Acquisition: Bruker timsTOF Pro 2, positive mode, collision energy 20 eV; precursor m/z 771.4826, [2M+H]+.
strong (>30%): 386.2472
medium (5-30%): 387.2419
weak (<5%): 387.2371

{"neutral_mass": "385.2365", "formula": "C22H31N3O3"}
